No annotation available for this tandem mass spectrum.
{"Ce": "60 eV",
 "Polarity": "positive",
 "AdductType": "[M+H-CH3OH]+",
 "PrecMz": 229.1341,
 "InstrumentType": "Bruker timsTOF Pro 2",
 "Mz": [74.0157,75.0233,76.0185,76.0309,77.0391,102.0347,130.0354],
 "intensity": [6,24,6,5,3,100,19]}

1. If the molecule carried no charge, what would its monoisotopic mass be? 260.1525
2. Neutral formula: C15H20N2O2
3. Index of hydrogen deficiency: 7
4. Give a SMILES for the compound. c1(C(=O)N(CCOC)CC(C)C)cccc(C#N)c1
